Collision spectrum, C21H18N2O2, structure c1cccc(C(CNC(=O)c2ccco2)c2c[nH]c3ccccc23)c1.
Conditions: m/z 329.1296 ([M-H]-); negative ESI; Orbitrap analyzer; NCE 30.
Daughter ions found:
41.9979 (62) [CNO-] / 110.0237 (100) [C5H4NO2-] / 128.0495 (5) [C9H6N-] / 132.0441 (8)
205.0877 (42) [C15H11N-] / 220.0748 (28) / 329.1268 (16) [C21H17N2O2-]
